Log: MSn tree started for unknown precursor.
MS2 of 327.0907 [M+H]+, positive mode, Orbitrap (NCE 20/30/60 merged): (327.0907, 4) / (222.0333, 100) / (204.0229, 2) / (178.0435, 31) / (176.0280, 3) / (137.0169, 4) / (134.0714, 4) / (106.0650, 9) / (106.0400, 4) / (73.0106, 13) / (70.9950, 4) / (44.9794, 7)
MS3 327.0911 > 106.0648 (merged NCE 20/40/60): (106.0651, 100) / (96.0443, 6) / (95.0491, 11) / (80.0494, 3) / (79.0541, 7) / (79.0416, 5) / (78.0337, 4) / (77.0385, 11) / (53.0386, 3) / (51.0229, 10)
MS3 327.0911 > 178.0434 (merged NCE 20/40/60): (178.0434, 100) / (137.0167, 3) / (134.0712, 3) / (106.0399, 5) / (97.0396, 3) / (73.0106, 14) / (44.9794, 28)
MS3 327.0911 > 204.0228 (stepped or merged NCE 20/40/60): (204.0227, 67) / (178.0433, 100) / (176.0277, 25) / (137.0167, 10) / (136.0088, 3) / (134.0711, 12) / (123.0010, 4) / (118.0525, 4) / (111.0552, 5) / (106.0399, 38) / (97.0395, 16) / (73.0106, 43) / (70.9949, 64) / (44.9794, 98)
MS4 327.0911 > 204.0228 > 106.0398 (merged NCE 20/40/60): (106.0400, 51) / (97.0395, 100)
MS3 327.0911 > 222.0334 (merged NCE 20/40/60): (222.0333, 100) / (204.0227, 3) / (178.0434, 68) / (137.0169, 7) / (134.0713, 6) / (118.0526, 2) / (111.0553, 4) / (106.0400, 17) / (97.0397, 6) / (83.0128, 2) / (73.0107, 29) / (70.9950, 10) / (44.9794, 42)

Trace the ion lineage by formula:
C16H15N4O2S+ -(C9H7N3O2S)-> C7H8N+
C16H15N4O2S+ -(C8H7NO2)-> C8H8N3S+
C16H15N4O2S+ -(C7H9NO)-> C9H6N3OS+
C16H15N4O2S+ -(C7H7N)-> C9H8N3O2S+
What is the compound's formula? C16H14N4O2S. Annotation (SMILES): C(C)(OC(=O)c1sc(-c2ncccn2)nc1C)c1ccncc1.
